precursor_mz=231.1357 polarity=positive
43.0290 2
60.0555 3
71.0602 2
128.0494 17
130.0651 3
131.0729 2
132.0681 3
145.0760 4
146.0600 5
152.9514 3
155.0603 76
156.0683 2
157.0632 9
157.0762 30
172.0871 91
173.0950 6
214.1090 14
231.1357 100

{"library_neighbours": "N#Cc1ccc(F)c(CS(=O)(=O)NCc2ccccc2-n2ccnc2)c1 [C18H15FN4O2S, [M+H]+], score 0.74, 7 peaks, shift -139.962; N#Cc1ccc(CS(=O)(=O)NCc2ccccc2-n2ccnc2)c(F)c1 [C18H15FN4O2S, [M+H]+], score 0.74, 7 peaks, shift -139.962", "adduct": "[M+H]+", "neutral_mass": "230.1280", "formula": "C11H14N6", "fragments": "214.1090 C11H12N5+, 173.0950 C10H11N3+, 172.0871 C10H10N3+, 157.0762 C10H9N2+, 157.0632 C9H7N3+, 155.0603 C10H7N2+, 145.0760 C9H9N2+, 128.0494 C9H6N+", "class": "Benzenoids > Indanes", "name": "Sardomozide", "smiles": "N=C(N)c1cccc2c1CCC2=NN=C(N)N", "instrument": "Orbitrap ID-X", "collision_energy": "NCE 15/20/60 merged"}
